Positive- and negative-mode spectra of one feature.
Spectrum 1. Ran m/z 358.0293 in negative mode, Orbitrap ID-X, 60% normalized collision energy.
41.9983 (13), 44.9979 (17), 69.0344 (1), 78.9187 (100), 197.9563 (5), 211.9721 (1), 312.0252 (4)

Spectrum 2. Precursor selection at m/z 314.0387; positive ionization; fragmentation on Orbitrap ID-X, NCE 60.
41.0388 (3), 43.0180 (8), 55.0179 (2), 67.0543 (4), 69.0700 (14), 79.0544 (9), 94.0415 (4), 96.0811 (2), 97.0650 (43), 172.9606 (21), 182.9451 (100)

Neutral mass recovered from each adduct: 313.0311 from 358.0293 as [M+HCOO]-, 313.0314 from 314.0387 as [M+H]+.
Question: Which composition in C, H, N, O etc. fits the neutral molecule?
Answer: C13H16BrNO3
Question: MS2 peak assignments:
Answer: from the [M+H]+ precursor, 97.0650 C6H9O+, 94.0415 C6H6O+, 79.0544 C6H7+, 69.0700 C5H9+, 43.0180 C2H3O+
Question: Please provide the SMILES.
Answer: O=C(NCC1(O)CCOCC1)c1cccc(Br)c1
